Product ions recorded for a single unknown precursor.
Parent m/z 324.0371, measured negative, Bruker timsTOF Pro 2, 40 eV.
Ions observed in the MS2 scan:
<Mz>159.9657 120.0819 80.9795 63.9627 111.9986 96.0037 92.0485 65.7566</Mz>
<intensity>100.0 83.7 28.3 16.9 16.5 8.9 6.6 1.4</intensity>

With [M-H]- as the ion type, we get M = 324.0371 + 1.0073 = 325.0444.
Of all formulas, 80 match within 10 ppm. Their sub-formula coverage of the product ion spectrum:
C14H15NO4S2 +0.4 ppm, 99%
C9H16ClN5O2S2 +3.0 ppm, 99%
C11H16FNO5S2 -3.1 ppm, 99%
C8H16N5O3PS2 +3.6 ppm, 99%
Coverage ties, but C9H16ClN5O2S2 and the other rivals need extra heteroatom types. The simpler C14H15NO4S2 is right (+0.4 ppm; RDBE 8).
Explaining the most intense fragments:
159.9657 C5H4O2S2-, loss of C9H10NO2
120.0819 C8H10N-, loss of C6H4O4S2
111.9986 C5H4OS-, loss of C9H10NO3S
80.9795 C4HS-, loss of C10H13NO4S
63.9627 O2S-, loss of C14H14NO2S
Candidate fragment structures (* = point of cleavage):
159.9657 *c1sc(S(*)(=O)=O)cc1C
120.0819 *N(CC)c1ccccc1
Identified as CCN(c1ccccc1)S(=O)(=O)c1cc(C)c(C(=O)O)s1 (molecular formula C14H15NO4S2).
